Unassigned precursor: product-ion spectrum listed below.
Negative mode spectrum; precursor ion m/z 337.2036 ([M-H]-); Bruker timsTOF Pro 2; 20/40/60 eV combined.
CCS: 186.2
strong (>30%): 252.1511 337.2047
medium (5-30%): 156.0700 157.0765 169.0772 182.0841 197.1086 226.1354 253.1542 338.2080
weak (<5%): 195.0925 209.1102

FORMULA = C20H26N4O
NAME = N-cyclopropyl-2-[3-(4-phenyl-1H-imidazol-2-yl)piperidin-1-yl]propanamide
SMILES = CC(C(=O)NC1CC1)N1CCCC(c2nc(-c3ccccc3)c[nH]2)C1
